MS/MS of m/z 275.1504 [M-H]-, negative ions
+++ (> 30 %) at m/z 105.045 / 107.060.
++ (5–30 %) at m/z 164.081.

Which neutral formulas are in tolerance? C9H21ClN8 (-0.3 ppm), C14H20N4O2 (-3.4 ppm), C12H19F3N4 (+5.4 ppm), C14H25FO2S (+6.3 ppm); 10 CHNOPSFCl formulas within 10 ppm
Molecular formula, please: C14H20N4O2
For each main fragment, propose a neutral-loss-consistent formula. 164.081 C8H10N3O-; 107.060 C6H7N2-; 105.045 C6H5N2-
Structure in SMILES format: CN(CCC(=O)NC1CC1)C(=O)c1n[nH]c2c1CCC2
Instrument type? Bruker timsTOF Pro 2
CE: 60 eV
Collision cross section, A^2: 180.5
